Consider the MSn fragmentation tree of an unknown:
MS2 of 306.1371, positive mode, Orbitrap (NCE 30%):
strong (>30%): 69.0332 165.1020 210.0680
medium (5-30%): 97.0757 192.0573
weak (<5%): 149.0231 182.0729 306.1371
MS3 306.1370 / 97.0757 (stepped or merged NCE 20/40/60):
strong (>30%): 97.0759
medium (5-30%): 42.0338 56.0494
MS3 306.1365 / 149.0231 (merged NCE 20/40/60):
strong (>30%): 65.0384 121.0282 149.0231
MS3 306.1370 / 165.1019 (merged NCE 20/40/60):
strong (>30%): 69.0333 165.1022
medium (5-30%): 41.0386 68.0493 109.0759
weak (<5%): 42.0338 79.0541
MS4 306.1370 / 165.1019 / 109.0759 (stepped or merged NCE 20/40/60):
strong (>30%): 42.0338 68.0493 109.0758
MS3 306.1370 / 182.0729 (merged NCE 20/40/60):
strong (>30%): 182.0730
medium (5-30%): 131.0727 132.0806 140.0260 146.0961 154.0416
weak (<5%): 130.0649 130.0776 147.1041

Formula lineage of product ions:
C16H21ClN3O+, minus C11H12ClNO gives C5H9N2+
C16H21ClN3O+, minus C7H8ClN gives C9H13N2O+, minus C3H4O gives C6H9N2+
C16H21ClN3O+, minus C6H8N2O gives C10H13ClN+
Which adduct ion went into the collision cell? [M+H]+. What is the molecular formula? C16H20ClN3O. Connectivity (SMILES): Cc1cc(C)n(CC(C)C(=O)Nc2cc(Cl)ccc2C)n1.
